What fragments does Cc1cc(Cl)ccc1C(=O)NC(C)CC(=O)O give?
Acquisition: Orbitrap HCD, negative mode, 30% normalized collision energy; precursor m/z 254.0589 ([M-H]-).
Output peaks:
168.0216 100 C8H7ClNO-
41.9981 40 CNO-
225.0192 25 C10H8ClNO3-
254.0582 9 C12H13ClNO3-
226.0264 8 C10H9ClNO3-
